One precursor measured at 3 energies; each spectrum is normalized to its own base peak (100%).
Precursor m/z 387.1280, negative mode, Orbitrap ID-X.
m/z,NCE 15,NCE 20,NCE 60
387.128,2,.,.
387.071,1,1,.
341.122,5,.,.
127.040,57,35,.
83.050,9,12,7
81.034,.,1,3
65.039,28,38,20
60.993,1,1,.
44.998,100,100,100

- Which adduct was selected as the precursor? [M+HCOO]-
- Major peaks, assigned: 127.040 C6H7O3-; 83.050 C5H7O-; 65.039 C5H5-; 44.998 CHO2-
- Molecular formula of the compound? C16H22O8
- Please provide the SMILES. CC(=O)OC(C)C(C=CC(O)C(O)C1CC=CC(=O)O1)OC(C)=O
